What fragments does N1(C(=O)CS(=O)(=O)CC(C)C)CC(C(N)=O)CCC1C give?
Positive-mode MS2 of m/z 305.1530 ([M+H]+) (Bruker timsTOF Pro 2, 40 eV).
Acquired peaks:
ABUNDANT: 98.097 [C6H12N+] 126.092 [C7H12NO+] 166.087 [C9H12NO2+]
LESS ABUNDANT: 79.055 [C6H7+] 81.070 [C6H9+] 96.081 [C6H10N+] 108.081 [C7H10N+] 109.065 [C7H9O+] 114.091 [C6H12NO+] 125.108 [C7H13N2+] 141.103 [C7H13N2O+]
LOW ABUNDANCE: 70.066 [C4H8N+] 83.086 [C6H11+] 97.089 [C6H11N+] 124.076 [C7H10NO+] 139.099 [C8H13NO+] 140.106 [C8H14NO+] 143.118 [C7H15N2O+]
CCS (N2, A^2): 167.6
